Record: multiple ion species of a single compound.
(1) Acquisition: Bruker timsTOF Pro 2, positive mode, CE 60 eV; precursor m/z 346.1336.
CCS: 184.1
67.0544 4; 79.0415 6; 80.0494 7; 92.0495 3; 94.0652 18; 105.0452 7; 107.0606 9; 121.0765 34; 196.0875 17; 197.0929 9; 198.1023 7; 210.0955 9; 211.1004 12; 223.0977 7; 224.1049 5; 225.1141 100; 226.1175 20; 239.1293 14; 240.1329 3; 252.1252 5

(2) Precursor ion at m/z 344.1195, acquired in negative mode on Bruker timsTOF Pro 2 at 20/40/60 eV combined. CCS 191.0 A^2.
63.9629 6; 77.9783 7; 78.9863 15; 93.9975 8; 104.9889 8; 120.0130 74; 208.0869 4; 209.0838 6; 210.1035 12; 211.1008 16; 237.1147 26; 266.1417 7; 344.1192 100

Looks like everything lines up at 345.1263 from 346.1336 as [M+H]+; 345.1268 from 344.1195 as [M-H]- neutral.
1. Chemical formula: C16H19N5O2S
2. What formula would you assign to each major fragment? from the [M+H]+ precursor, 239.1293 C14H15N4+; 225.1141 C13H13N4+; 211.1004 C9H15N4S+; 196.0875 C12H10N3+; 121.0765 C7H9N2+
3. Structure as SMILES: CS(=O)(=O)NC1CN(c2nc(-c3cccnc3)nc3c2CCC3)C1
